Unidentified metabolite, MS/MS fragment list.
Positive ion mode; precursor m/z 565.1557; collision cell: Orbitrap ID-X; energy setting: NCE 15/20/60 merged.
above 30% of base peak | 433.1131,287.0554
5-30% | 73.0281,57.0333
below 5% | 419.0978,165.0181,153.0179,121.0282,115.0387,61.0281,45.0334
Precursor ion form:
[M+H]+
Exercise: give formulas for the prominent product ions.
433.1131 C21H21O10+, 287.0554 C15H11O6+, 73.0281 C3H5O2+, 57.0333 C3H5O+
Looking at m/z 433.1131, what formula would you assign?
C21H21O10+
What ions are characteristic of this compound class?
153.0179 = flavonoid A-ring RDA ion (1,3A+)
What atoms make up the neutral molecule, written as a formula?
C26H28O14
How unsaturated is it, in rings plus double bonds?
13
What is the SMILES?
CC1OC(Oc2cc(O)c3c(=O)c(OC4OCC(O)C(O)C4O)c(-c4ccc(O)cc4)oc3c2)C(O)C(O)C1O
Common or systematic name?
Kaenpferol 3-xyloside 7-rhamnoside
Natural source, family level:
Fabaceae
